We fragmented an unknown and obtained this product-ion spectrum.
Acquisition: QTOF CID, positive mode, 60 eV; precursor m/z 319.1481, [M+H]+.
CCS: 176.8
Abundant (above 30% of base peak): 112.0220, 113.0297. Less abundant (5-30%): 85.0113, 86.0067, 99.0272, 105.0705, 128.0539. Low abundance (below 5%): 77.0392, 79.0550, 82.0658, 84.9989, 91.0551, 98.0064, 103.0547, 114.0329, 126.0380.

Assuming [M+H]+, subtracting the adduct gives 319.1481 - 1.0073 = 318.1408 Da for the neutral.
Note: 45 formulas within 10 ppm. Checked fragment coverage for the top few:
C10H22N8S2 -0.2 ppm, 99%
C14H23FN2O3S -1.6 ppm, 100%
C17H22N2O2S +2.0 ppm, 99%
C12H23ClN6S +4.7 ppm, 99%
C10H19FN8OS +6.8 ppm, 99%
Coverage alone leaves C17H22N2O2S and C14H23FN2O3S tied. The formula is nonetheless C17H22N2O2S (+2.0 ppm, RDBE 8).
MS2 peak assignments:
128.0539 C6H10NS+, loss of C11H13NO2
126.0380 C6H8NS+, loss of C11H15NO2
113.0297 C5H7NS+, loss of C12H16NO2
112.0220 C5H6NS+, loss of C12H17NO2
105.0705 C8H9+, loss of C9H14N2O2S
86.0067 C3H4NS+, loss of C14H19NO2
84.9989 C3H3NS+, loss of C14H20NO2
Identification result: N-[1-hydroxy-3-(4-methylphenyl)propan-2-yl]-4-(propan-2-yl)-1,3-thiazole-5-carboxamide (C17H22N2O2S) with SMILES C(C)(C)c1ncsc1C(=O)NC(CO)Cc1ccc(C)cc1.
